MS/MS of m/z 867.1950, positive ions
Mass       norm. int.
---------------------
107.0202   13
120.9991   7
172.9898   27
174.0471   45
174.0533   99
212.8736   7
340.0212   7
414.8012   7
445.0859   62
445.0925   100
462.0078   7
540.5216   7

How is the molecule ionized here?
[2M+Na]+
Based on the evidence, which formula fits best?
C18H20Cl2N6O2
Structure, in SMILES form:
CCC(CC)(NC(=O)c1cn(Cc2noc(C)n2)nn1)c1ccc(Cl)c(Cl)c1
Instrument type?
Bruker timsTOF Pro 2
CE:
60 eV
CCS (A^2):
283.5
